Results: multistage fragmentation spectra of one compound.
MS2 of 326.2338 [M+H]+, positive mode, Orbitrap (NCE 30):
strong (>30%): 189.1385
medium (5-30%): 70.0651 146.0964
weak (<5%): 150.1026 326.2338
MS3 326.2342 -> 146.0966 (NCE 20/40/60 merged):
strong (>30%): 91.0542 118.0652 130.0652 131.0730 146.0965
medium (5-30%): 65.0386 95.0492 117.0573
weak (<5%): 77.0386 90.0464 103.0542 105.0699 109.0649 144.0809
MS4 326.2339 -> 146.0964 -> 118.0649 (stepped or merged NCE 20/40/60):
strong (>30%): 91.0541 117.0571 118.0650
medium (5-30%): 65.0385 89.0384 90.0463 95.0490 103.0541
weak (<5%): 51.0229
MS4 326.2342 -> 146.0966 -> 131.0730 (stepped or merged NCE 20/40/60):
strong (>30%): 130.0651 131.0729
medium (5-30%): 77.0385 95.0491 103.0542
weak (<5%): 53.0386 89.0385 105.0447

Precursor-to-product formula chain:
C19H28N5+ -(C9H16N4)-> C10H12N+ -(C2H4)-> C8H8N+
C19H28N5+ -(C9H16N4)-> C10H12N+ -(CH3)-> C9H9N+
Identify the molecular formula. C19H27N5. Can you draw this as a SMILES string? Cc1ccccc1N1CCN(CCc2nnc3n2CCCC3)CC1. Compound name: Dapiprazole.
